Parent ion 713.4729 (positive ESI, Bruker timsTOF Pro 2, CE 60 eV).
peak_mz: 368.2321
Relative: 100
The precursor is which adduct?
[2M+Na]+
Assigned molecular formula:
C20H31N3O2
Structure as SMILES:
C(C(=O)NCC1CCCOC1c1nccn1C)=C1CCC(C)(C)CC1
